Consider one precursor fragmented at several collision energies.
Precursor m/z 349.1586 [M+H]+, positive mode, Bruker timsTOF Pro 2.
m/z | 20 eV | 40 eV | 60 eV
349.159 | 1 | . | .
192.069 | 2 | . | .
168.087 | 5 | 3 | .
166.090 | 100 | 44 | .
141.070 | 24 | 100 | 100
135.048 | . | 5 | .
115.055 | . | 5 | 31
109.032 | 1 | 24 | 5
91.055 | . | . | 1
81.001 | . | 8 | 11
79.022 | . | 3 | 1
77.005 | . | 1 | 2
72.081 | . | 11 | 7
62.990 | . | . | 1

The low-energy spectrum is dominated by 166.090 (C6H16NO2S+), the high-energy spectrum by 141.070 (C11H9+).
1. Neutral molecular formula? C18H24N2O3S
2. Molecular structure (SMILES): CCS(=O)(=O)CC(C)N(C)C(=O)NCc1cccc2ccccc12
